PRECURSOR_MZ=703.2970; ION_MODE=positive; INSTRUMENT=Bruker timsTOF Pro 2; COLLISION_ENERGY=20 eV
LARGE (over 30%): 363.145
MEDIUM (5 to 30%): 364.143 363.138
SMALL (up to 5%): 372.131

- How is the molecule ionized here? [2M+Na]+
- Which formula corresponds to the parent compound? C18H20N4O3
- IHD? 11
